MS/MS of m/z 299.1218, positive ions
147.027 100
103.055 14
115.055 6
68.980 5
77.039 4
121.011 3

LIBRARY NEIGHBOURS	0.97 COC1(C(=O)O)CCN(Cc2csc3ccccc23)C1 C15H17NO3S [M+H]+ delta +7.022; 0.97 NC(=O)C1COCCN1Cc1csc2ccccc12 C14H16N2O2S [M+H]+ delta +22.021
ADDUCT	[M+H]+
FORMULA	C17H18N2OS
SMILES	OCCN(Cc1cccnc1)Cc1csc2ccccc12
INSTRUMENT	Bruker timsTOF Pro 2
COLLISION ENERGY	60 eV
CCS	168.1
